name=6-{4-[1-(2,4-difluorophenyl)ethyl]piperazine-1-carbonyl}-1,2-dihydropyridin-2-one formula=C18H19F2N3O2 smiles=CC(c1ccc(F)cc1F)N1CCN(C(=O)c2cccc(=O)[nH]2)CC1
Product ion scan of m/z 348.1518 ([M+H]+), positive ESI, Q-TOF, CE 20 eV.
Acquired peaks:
m/z	INTENSITY	Ion
141.051	35	C8H7F2+
165.066	12	C8H9N2O2+
208.109	100	C10H14N3O2+
348.153	9	C18H20F2N3O2+
CCS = 181.5
